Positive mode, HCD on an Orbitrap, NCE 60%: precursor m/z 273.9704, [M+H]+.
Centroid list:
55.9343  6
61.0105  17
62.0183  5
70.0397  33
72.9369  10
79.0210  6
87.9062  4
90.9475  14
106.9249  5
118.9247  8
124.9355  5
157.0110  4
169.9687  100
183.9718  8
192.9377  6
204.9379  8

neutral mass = 272.9627
precursor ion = C10H7Cl3N3+
fragments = 204.9379 C8H4Cl3+, 169.9687 C8H4Cl2+, 70.0397 C2H4N3+
formula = C10H6Cl3N3
rdbe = 8
class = Benzene and substituted derivatives / Halobenzenes
groups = benzene ring, aryl chloride
smiles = ClC(=Cn1cncn1)c1ccc(Cl)cc1Cl
name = Loreclezole
